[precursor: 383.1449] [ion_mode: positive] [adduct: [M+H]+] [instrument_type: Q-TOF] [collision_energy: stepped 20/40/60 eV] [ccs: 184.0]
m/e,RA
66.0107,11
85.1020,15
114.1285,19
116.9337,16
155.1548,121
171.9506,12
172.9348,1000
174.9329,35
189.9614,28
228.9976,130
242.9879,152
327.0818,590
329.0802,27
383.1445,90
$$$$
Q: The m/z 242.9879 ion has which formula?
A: C7H8BrN4O+
Q: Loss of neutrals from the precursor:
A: C4H8 (butene) to 327.0818
Q: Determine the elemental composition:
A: C17H27BrN4O
Q: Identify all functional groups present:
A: amide, nitrile, pyrazole, aryl bromide
Q: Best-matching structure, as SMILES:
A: N#CCCN(CC(CC)CC)C(=O)c1nn(C(C)(C)C)cc1Br
